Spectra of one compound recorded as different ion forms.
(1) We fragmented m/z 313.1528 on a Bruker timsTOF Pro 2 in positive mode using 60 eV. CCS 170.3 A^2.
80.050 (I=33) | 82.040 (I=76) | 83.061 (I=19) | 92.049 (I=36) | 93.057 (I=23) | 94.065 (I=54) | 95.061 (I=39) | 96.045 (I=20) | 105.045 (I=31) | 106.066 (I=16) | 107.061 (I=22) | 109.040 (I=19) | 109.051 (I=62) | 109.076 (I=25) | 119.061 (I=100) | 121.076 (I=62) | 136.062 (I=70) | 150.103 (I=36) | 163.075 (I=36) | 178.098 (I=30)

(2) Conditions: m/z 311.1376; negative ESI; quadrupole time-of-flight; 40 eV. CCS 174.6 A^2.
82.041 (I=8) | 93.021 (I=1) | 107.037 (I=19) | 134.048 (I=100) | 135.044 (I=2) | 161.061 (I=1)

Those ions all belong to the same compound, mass 312.1455 from 313.1528 as [M+H]+, 312.1449 from 311.1376 as [M-H]-.
Q: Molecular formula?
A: C14H16N8O
Q: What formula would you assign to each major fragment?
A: from the [M+H]+ precursor, 150.103 C8H12N3+; 136.062 C5H6N5+; 121.076 C7H9N2+; 119.061 C7H7N2+; 95.061 C5H7N2+
Q: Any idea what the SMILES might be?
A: CN1C(=O)CC(Nc2nccn3cnnc23)C1c1ccnn1C
Q: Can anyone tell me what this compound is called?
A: (4R,5R)-1-methyl-5-(1-methyl-1H-pyrazol-5-yl)-4-({[1,2,4]triazolo[4,3-a]pyrazin-8-yl}amino)pyrrolidin-2-one
